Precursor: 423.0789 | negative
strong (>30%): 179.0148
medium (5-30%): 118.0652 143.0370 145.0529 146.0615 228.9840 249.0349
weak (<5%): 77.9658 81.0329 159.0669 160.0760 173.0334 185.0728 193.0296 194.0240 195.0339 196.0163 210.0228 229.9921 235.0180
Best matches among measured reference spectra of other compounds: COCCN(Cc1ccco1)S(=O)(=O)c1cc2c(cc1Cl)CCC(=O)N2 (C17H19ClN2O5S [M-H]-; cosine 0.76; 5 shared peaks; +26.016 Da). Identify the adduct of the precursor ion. [M-H]-. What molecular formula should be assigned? C19H21ClN2O5S. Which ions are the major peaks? 228.9840 C8H6ClN2O2S-, 146.0615 C9H8NO-, 118.0652 C8H8N-. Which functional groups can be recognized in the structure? lactam; sulfonamide; benzene ring; morpholine; furan; aryl chloride. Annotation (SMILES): CCc1ccc(C2COCCN2S(=O)(=O)c2cc3c(cc2Cl)CCC(=O)N3)o1. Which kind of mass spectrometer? Bruker timsTOF Pro 2. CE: 60 eV. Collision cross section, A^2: 191.1.
